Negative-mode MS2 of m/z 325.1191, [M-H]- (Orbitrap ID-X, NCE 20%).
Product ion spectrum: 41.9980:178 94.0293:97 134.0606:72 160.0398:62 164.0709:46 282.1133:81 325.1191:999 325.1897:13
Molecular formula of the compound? C18H18N2O4. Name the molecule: N-(4-acetylphenyl)-7-methoxy-5-oxo-1,2,3,5-tetrahydroindolizine-8-carboxamide. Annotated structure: COc1cc(=O)n2c(c1C(=O)Nc1ccc(C(C)=O)cc1)CCC2.
